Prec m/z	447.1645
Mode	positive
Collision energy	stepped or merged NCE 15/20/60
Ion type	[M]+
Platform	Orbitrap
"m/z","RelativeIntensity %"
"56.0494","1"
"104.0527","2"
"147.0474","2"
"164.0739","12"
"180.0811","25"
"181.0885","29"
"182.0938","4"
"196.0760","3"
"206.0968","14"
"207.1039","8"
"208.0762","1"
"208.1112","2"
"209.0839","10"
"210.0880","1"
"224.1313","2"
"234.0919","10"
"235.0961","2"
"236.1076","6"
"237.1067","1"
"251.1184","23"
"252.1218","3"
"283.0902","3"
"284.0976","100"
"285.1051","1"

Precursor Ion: C22H29N3O3S2+
Formula: C22H29N3O3S2
Rdbe: 10
Groups: ester, amide, methoxy, primary amine, aniline nitrogen, thiol, thioether
Smiles: COC(=O)C(CCSC)NC(=O)c1ccc(NCC(N)CS)cc1-c1ccccc1
